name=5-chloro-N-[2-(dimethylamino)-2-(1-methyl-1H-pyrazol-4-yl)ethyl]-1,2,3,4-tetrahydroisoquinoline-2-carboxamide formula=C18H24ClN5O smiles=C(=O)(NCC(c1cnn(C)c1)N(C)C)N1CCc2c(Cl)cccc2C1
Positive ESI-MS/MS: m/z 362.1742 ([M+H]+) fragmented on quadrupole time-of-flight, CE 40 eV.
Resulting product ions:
194.038 100
151.032 54
176.027 27
159.068 17
115.055 10
116.062 10
168.058 7
150.066 4
158.061 3
CCS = 191.6
